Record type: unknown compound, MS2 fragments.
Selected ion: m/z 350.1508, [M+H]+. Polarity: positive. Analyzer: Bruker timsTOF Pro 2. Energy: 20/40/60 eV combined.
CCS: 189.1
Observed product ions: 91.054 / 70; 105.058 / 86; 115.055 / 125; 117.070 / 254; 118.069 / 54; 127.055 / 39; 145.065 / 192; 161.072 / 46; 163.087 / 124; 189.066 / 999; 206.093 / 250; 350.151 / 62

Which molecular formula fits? C20H19N3O3
Best-matching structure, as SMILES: c1cc(C(=O)NCCc2cc3ccccc3o2)ccc1N1CCNC1=O
